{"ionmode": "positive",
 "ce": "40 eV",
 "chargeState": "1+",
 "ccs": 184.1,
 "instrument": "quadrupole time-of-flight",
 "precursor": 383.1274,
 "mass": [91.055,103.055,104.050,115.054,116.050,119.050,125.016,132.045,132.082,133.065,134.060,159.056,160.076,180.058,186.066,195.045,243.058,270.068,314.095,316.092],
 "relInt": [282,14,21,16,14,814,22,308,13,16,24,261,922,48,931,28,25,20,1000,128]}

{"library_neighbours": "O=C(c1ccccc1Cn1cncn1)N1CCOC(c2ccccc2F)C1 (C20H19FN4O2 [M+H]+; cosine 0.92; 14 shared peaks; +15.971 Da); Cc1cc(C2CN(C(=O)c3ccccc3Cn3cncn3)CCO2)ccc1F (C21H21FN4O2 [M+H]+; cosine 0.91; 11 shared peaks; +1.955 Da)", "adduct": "[M+H]+", "candidate_formulas": "C12H25F2O9P (-0.8 ppm), C20H19ClN4O2 (+1.2 ppm), C21H14N6O2 (+6.0 ppm); 149 CHNOPSFCl formulas within 10 ppm", "formula": "C20H19ClN4O2", "precursor_ion": "C20H20ClN4O2+", "fragments": "314.095 C18H17ClNO2+, 186.066 C10H8N3O+, 160.076 C10H10NO+", "diagnostic_ions": "125.016 = chlorobenzyl, 91.055 = benzyl/tropylium", "smiles": "O=C(c1ccccc1Cn1cncn1)N1CCOC(c2cccc(Cl)c2)C1"}
